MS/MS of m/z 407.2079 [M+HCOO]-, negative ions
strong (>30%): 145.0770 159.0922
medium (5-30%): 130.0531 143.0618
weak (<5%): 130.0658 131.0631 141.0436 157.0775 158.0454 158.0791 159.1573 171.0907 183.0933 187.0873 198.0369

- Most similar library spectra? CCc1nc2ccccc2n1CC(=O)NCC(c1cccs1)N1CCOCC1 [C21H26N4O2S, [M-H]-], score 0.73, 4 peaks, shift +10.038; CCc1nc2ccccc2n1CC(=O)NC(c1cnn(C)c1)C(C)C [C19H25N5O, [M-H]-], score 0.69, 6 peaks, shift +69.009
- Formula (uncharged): C22H26N4O
- Calculated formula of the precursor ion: C23H27N4O3-
- Can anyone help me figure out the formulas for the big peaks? 159.0922 C10H11N2-; 145.0770 C9H9N2-; 143.0618 C9H7N2-
- The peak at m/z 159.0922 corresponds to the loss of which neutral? C13H16N2O3
- Candidate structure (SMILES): CCCc1nc2ccccc2n1CC(O)Cn1cnc2cc(C)c(C)cc21
- Instrument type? Bruker timsTOF Pro 2
- Which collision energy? 60 eV
- CCS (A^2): 200.5
